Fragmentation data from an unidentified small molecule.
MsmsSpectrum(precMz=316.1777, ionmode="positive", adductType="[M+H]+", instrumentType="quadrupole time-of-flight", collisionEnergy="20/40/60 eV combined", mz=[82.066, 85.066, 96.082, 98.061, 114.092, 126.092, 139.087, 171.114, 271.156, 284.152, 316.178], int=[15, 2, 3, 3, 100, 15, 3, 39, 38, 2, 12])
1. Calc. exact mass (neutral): 315.1695
2. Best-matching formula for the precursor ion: C16H22N5O2+
3. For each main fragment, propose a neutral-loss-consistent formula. 271.156 C15H19N4O+; 171.114 C8H15N2O2+; 126.092 C7H12NO+; 114.092 C6H12NO+; 82.066 C5H8N+
4. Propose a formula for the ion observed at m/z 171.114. C8H15N2O2+
5. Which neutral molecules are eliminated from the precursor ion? CH3NO (formamide (or NH3 + CO)) to 271.156
6. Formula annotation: C16H21N5O2
7. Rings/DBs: 9
8. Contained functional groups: amide; methoxy; tertiary amine; benzene ring; pyrrolidine
9. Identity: 2-(methoxymethyl)-1-[(1-phenyl-1H-1,2,4-triazol-5-yl)methyl]pyrrolidine-2-carboxamide
10. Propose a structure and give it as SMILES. COCC1(C(N)=O)CCCN1Cc1ncnn1-c1ccccc1
